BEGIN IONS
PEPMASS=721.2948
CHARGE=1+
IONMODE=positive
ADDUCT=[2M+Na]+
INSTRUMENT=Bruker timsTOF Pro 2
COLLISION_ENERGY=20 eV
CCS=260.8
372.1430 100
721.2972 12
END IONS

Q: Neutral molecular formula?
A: C18H23NO6
Q: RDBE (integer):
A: 8
